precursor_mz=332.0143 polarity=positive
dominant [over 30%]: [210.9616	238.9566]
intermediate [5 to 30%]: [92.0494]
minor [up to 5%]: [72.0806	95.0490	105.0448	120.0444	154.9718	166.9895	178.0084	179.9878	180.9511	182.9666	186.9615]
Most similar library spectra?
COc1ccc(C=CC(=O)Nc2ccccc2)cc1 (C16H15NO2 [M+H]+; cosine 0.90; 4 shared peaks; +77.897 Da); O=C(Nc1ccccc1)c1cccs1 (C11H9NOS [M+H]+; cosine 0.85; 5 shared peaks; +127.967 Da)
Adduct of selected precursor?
[M+H]+
Top-ranked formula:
C16H10ClNO3S
Rings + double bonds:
12
Putative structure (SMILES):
O=C(Nc1ccccc1)c1sc2cc3c(cc2c1Cl)OCO3
Instrument:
Orbitrap ID-X
Collision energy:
NCE 60%
